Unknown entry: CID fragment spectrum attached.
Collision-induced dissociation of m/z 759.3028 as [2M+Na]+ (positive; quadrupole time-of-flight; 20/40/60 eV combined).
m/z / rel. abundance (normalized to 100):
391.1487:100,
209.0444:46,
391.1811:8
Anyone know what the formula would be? C16H19F3N6O
Known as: 1-[6-(1H-pyrazol-1-yl)pyridin-3-yl]-3-{[1-(2,2,2-trifluoroethyl)pyrrolidin-3-yl]methyl}urea
Assigned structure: O=C(NCC1CCN(CC(F)(F)F)C1)Nc1ccc(-n2cccn2)nc1
